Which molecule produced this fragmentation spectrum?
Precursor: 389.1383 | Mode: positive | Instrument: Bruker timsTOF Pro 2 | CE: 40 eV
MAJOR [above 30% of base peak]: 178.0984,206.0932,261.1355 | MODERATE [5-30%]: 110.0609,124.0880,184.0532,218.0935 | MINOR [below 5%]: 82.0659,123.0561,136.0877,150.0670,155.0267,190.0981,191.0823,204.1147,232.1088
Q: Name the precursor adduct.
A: [M+H]+
Q: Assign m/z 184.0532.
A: C9H11ClNO+
Q: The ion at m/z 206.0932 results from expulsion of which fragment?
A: C9H10ClNO
Q: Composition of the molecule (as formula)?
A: C19H21ClN4O3
Q: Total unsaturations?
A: 11
Q: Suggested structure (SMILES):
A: CCc1ncc(NC(=O)C2CC(=O)N(CCOc3ccccc3Cl)C2)cn1
